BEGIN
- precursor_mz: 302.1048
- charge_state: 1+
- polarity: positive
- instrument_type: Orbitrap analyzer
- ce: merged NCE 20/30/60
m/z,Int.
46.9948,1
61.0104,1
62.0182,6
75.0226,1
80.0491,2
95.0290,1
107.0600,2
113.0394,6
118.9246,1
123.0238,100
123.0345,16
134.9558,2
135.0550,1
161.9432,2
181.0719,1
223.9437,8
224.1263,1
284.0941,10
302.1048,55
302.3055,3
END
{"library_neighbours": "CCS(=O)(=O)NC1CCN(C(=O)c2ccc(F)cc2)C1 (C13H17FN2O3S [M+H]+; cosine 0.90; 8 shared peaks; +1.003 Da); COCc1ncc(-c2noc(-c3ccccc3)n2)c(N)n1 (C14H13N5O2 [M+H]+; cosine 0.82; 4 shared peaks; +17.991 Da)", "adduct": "[M+H]+", "candidate_formulas": "C14H12FN5O2 (+0.1 ppm), C11H16ClF4N3 (+2.1 ppm), C17H11N5O (+3.9 ppm), C9H12F5N5O (+4.4 ppm); 16 CHNOPSFCl formulas within 5 ppm", "formula": "C14H12FN5O2", "fragments": "284.0941 C14H11FN5O+, 123.0238 C7H4FO+", "smiles": "Cc1nc2nc(NC(=O)c3ccccc3F)[nH]n2c(=O)c1C"}
